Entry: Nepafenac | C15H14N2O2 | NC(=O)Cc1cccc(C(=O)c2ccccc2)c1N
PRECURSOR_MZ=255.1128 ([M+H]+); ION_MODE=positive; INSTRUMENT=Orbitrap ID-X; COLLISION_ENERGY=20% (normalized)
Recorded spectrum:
large (> 30 %): 210.0911, 238.0857. medium (5–30 %): 105.0334. small (≤ 5 %): 160.0391, 255.1122.
